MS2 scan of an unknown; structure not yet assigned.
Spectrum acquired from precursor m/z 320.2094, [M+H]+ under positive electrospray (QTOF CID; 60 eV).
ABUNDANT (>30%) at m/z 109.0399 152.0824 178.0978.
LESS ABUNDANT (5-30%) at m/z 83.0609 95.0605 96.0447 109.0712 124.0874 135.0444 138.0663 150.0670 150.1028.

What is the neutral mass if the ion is [M+H]+? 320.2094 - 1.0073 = 319.2021 Da.
Mass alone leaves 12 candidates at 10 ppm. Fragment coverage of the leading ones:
C16H25N5O2 +4.1 ppm, 100%
C11H26ClN9 +6.7 ppm, 93%
C11H23F2N9 -7.3 ppm, 93%
Fragments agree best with C16H25N5O2, which has 7 rings plus double bonds and a +4.1 ppm error.
With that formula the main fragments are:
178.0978 C9H12N3O+, loss of C7H14N2O
152.0824 C7H10N3O+, loss of C9H16N2O
109.0399 C5H5N2O+, loss of C11H21N3O
96.0447 C5H6NO+, loss of C11H20N4O
95.0605 C5H7N2+, loss of C11H19N3O2
Cleavage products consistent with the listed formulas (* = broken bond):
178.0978 *CCN(CC*)c1nccc(OC)n1
109.0399 *c1nccc(OC)n1
95.0605 *CN1CCN(*)CC1
The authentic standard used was N-(cyclobutylmethyl)-2-[4-(4-methoxypyrimidin-2-yl)piperazin-1-yl]acetamide, C16H25N5O2, SMILES C(C(=O)NCC1CCC1)N1CCN(c2nccc(OC)n2)CC1.
